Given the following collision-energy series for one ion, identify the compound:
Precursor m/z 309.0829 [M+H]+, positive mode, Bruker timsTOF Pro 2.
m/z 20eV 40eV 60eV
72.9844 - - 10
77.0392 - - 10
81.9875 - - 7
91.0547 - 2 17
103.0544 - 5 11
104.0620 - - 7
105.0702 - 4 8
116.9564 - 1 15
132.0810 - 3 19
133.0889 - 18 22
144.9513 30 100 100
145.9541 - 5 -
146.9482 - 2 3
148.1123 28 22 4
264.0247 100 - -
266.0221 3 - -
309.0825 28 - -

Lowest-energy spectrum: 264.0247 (C13H11ClNOS+) on top. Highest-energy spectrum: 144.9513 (C5H2ClOS+) on top.
Q: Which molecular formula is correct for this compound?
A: C15H17ClN2OS
Q: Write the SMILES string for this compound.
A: N(C)(C)CC(NC(=O)c1sccc1Cl)c1ccccc1
